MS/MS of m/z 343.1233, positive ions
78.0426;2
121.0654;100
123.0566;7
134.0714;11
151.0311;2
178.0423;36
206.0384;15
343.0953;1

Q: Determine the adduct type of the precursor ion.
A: [M+H]+
Q: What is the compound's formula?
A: C17H18N4O2S
Q: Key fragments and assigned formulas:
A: 206.0384 C9H8N3OS+; 178.0423 C8H8N3S+; 134.0714 C7H8N3+; 121.0654 C8H9O+
Q: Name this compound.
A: 2-[(4-cyano-5,6-dimethylpyridazin-3-yl)sulfanyl]-N-[(4-methoxyphenyl)methyl]acetamide
Q: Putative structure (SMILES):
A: COc1ccc(CNC(=O)CSc2nnc(C)c(C)c2C#N)cc1
Q: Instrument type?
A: Bruker timsTOF Pro 2
Q: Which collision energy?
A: 40 eV
